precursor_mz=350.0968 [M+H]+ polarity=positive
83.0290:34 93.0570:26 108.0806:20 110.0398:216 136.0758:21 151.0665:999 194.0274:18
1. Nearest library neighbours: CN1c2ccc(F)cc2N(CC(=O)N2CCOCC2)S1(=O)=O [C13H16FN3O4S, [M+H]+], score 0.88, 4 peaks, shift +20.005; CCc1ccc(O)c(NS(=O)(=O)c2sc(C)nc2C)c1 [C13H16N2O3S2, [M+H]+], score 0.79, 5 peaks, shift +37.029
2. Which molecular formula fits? C16H16FN3O3S
3. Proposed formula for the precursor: C16H17FN3O3S+
4. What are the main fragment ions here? 151.0665 C8H8FN2+; 110.0398 C6H5FN+
5. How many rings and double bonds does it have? 10
6. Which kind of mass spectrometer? Orbitrap ID-X
7. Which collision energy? 60% (normalized)
